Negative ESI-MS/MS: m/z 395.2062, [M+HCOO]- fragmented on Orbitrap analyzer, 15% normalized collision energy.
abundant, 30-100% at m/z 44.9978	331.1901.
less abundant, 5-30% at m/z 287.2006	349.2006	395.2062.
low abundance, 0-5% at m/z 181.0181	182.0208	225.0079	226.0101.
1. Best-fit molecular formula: C20H30O5
2. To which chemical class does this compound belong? Lactones / Gamma butyrolactones
3. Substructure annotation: lactone; alcohol
4. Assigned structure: C=C1CCC2C(C)(CO)C(O)CCC2(C)C1CC=C1C(=O)OCC1O
5. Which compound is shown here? Andrographolide
